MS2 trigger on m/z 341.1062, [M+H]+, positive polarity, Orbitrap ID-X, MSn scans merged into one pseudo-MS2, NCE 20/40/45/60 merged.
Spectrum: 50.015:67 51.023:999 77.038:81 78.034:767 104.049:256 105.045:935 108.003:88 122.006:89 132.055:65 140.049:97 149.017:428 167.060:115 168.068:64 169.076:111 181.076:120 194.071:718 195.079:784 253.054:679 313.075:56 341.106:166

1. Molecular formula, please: C17H16N4O2S
2. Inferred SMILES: CCOC(=O)CSc1nnc(-c2cccnc2)n1-c1ccccc1
